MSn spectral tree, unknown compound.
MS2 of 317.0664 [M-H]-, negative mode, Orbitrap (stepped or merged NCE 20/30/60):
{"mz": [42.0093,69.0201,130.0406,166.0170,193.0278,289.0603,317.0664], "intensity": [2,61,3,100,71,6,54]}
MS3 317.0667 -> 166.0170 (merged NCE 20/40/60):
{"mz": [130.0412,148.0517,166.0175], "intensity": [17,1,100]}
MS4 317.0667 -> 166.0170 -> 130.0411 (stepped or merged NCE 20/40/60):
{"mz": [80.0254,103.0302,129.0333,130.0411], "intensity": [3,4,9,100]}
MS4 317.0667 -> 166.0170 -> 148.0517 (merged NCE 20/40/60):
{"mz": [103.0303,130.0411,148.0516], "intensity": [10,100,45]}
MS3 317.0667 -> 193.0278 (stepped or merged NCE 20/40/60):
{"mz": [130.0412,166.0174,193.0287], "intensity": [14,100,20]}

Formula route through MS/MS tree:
C12H10ClN8O- -(C4H4N4O)-> C8H6ClN4-
- Predicted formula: C12H11ClN8O
- Structure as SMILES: O=C(CCn1cnnn1)Nc1cc(Cl)ccc1-n1cncn1
